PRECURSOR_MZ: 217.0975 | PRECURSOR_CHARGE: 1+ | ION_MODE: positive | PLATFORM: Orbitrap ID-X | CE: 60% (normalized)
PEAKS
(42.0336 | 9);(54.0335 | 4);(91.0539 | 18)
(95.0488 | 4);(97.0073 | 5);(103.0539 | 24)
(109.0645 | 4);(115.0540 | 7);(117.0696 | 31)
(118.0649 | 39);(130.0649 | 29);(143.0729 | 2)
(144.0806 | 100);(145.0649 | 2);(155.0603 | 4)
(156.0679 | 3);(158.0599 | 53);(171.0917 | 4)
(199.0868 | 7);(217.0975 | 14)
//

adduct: [M+H]+
formula: C12H12N2O2
fragments: 199.0868 C12H11N2O+; 171.0917 C11H11N2+; 155.0603 C10H7N2+; 91.0539 C7H7+
neutral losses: H2O (water) to 199.0868; CH2O2 (formic acid (or H2O + CO)) to 171.0917
groups: carboxylic acid; benzene ring; imidazole
smiles: c1(-c2cccc(C)c2)nc(C(=O)O)c(C)[nH]1
